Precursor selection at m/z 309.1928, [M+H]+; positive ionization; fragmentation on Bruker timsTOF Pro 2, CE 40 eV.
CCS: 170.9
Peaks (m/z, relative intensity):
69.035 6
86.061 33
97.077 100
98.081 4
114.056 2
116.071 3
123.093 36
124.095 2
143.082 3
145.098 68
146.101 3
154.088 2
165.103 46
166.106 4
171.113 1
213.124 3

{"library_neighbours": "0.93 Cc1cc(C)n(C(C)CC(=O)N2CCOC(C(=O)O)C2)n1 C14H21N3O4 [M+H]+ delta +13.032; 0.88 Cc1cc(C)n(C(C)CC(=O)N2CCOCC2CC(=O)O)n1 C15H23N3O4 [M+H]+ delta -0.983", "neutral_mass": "308.1848", "formula": "C15H24N4O3", "precursor_ion": "C15H25N4O3+", "fragments": "165.103 C9H13N2O+; 145.098 C6H13N2O2+; 97.077 C5H9N2+", "rdbe": "6", "groups": "amide, morpholine, pyrazole", "smiles": "CNC(=O)C1CN(C(=O)CC(C)n2nc(C)cc2C)CCO1"}
